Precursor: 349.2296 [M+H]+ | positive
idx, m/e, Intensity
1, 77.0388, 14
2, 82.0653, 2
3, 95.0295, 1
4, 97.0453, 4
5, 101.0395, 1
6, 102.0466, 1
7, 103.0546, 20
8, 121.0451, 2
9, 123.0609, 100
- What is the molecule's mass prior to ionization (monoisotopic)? 348.2213
- Suggest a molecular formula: C20H29FN2O2
- Fragment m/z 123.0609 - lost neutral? C12H22N2O2
- Report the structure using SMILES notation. Cc1cc(F)ccc1CN1CCC(C(=O)N2CC(C)OC(C)C2)CC1
- Which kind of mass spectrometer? Bruker timsTOF Pro 2
- Collision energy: 60 eV
- Collision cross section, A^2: 188.1
